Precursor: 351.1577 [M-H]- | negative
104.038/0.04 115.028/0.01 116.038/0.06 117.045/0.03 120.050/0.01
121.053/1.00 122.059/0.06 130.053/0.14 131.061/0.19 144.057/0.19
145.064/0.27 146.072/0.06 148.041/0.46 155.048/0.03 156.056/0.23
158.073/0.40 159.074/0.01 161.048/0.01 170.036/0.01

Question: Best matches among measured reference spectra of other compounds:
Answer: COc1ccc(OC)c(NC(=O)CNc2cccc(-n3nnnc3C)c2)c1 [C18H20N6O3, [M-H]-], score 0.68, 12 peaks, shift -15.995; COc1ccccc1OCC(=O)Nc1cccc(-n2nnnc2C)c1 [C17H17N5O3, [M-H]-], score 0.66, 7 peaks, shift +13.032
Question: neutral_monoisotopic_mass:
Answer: 352.1648
Question: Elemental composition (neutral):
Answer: C18H20N6O2
Question: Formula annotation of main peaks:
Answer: 148.041 C8H6NO2-, 144.057 C8H6N3-, 131.061 C8H7N2-, 130.053 C8H6N2-, 117.045 C7H5N2-
Question: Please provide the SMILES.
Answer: COc1ccc(C)cc1NC(=O)CNc1cccc(-n2nnnc2C)c1
Question: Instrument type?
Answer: Bruker timsTOF Pro 2
Question: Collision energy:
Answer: 60 eV
Question: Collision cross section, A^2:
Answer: 192.8
